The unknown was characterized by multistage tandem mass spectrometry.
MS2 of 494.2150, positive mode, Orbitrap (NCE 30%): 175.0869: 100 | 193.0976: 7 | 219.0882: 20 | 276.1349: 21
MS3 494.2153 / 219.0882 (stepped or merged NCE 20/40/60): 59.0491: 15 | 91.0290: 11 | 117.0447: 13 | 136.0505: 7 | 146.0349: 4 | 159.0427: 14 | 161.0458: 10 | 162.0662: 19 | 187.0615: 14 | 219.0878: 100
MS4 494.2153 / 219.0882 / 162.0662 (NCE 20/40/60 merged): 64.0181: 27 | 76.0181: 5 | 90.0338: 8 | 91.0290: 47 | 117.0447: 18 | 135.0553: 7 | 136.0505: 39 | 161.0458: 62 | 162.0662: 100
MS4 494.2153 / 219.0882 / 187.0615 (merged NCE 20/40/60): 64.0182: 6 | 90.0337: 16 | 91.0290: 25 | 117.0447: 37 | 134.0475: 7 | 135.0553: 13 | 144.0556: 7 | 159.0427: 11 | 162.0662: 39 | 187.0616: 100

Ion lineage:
C24H28N7O5+, minus C14H17N3O3 gives C10H11N4O2+, minus C2H3NO gives C8H8N3O+
C24H28N7O5+, minus C14H17N3O3 gives C10H11N4O2+, minus CH4O gives C9H7N4O+
ADDUCT: [M+H]+
FORMULA: C24H27N7O5
SMILES: COCCNc1cc(NC(=O)N2CCCc3cc(CN4CCOCC4=O)c(C=O)nc32)ncc1C#N
NAME: FGFR4-IN-1
